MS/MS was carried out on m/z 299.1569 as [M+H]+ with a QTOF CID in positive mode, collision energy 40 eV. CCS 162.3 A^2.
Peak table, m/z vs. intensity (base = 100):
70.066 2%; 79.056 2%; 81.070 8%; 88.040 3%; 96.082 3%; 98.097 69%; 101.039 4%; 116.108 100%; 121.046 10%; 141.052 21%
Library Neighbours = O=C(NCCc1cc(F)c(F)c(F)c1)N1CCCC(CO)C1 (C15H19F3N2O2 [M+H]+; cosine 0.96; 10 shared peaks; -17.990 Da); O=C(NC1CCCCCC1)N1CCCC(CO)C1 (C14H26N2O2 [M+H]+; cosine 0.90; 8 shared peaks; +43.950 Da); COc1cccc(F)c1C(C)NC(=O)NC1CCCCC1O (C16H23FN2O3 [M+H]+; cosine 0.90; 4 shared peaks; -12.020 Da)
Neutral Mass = 298.1493
Formula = C15H20F2N2O2
Fragments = 141.052 C8H7F2+; 116.108 C6H14NO+; 101.039 C8H5+; 98.097 C6H12N+; 81.070 C6H9+
Smiles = O=C(NCCc1cc(F)ccc1F)N1CCCC(CO)C1
Name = N-[2-(2,5-difluorophenyl)ethyl]-3-(hydroxymethyl)piperidine-1-carboxamide
